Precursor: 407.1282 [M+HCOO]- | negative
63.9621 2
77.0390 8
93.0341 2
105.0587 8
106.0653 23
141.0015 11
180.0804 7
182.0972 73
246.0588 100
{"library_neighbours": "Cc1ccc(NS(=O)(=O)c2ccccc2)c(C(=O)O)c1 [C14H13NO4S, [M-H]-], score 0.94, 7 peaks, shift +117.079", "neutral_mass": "362.1300", "formula": "C18H22N2O4S", "smiles": "Cc1ccc(N(CCC(=O)NCCO)S(=O)(=O)c2ccccc2)cc1", "instrument": "Bruker timsTOF Pro 2", "collision_energy": "60 eV", "ccs": "190.7"}
